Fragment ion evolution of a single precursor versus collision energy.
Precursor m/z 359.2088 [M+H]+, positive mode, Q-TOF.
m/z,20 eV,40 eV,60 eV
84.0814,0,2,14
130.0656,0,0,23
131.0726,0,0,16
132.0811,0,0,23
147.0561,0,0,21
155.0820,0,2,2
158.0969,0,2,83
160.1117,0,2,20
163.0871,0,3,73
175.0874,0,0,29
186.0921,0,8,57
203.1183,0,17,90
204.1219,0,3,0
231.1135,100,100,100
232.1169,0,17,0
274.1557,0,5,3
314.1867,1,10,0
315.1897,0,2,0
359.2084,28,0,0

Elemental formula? C19H26N4O3
What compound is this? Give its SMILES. NC(=O)C1CCCN(c2ccc(C(=O)NC3CCCCNC3=O)cc2)C1
Compound: 1-{4-[(2-oxoazepan-3-yl)carbamoyl]phenyl}piperidine-3-carboxamide
